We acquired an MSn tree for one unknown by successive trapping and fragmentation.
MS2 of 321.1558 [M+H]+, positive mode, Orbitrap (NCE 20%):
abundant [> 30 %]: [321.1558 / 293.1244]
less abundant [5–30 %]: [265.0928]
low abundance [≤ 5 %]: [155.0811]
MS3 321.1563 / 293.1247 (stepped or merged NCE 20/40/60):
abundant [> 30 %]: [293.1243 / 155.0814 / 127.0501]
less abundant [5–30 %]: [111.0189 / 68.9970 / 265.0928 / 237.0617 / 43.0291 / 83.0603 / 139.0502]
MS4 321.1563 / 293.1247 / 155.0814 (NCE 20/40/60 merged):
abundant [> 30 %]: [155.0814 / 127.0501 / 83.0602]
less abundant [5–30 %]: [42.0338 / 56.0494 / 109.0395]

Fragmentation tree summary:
C15H21N4O4+, minus C2H4 gives C13H17N4O4+, minus C6H6N2O2 gives C7H11N2O2+
- MolecularFormula: C15H20N4O4
- Give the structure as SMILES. CCOC(=O)c1cnn(-c2nc(OCC)cc(OCC)n2)c1C
